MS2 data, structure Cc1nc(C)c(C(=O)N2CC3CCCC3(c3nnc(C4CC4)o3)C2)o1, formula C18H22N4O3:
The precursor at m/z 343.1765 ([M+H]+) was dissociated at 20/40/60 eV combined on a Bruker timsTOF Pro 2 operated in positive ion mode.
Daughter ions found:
| m/z | rel. int. | ion |
|---|---|---|
| 246.1243 | 999 | C13H16N3O2+ |
| 343.1769 | 624 | C18H23N4O3+ |
| 96.0447 | 175 | C5H6NO+ |
| 203.1185 | 100 | C12H15N2O+ |
| 124.0396 | 95 | C6H6NO2+ |
| 218.1294 | 81 | C12H16N3O+ |
| 93.0699 | 69 | C7H9+ |
| 109.0401 | 56 | C5H5N2O+ |
| 190.1108 | 46 | C11H14N2O+ |
| 189.1049 | 46 | C11H13N2O+ |
| 111.0554 | 37 | C5H7N2O+ |
| 126.0668 | 36 |  |
| 91.0543 | 34 | C7H7+ |
| 175.0873 | 31 | C10H11N2O+ |
Collision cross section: 183.4
